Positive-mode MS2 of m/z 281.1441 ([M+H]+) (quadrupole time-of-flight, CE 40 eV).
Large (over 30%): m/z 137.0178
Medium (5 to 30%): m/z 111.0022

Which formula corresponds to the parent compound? C13H20N4OS. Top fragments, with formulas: 137.0178 C6H5N2S+. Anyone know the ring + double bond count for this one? 6. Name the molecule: N-tert-butyl-2-[({imidazo[2,1-b][1,3]thiazol-6-yl}methyl)(methyl)amino]acetamide. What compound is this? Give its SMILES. CN(CC(=O)NC(C)(C)C)Cc1cn2ccsc2n1.
